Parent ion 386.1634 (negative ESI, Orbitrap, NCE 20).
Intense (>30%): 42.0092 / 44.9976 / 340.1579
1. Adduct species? [M+HCOO]-
2. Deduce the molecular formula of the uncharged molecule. C18H20FN5O
3. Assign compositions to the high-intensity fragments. 340.1579 C18H19FN5O-
4. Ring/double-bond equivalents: 11
5. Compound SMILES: CCCn1nnnc1NCc1ccccc1OCc1ccc(F)cc1
